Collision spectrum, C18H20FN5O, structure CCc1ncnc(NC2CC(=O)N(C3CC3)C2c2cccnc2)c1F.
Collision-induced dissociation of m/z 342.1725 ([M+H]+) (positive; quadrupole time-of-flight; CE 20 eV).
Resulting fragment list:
[342.1725,1000] C18H21FN5O+
[201.1026,804] C12H13N2O+
[173.1078,159] C11H13N2+
[142.0779,292] C6H9FN3+
Collision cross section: 187.6
